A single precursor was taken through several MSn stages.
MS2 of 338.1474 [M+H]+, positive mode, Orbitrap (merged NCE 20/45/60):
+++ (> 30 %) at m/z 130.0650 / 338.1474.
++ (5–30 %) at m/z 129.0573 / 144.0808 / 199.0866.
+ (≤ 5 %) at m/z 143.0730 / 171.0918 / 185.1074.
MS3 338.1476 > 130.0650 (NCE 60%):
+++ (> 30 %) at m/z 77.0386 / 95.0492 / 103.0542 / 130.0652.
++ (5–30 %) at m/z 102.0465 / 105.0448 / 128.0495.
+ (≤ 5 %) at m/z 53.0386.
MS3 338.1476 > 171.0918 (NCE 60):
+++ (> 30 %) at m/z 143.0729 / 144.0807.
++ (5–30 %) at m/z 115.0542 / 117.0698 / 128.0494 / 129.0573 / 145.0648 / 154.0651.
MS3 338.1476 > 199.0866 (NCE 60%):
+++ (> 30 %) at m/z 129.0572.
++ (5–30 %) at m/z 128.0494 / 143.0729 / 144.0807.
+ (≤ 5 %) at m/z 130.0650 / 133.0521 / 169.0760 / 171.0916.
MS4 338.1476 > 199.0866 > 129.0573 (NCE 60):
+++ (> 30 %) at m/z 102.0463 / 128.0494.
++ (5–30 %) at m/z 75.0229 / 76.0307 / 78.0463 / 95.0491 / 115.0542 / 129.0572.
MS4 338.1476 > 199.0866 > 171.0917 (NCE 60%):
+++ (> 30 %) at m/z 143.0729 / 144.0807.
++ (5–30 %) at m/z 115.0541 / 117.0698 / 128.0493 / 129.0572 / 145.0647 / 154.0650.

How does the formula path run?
C17H19F3N3O+ -(C8H11F3N2O)-> C9H8N+
C17H19F3N3O+ -(C6H8F3NO)-> C11H11N2+
C17H19F3N3O+ -(C5H8F3N)-> C12H11N2O+ -(C3H4NO)-> C9H7N+
C17H19F3N3O+ -(C5H8F3N)-> C12H11N2O+ -(CO)-> C11H11N2+
1. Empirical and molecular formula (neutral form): C17H18F3N3O
2. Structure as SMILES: n1ccc(C(=O)N2CCN(CC(F)(F)F)C(C)C2)c2ccccc12
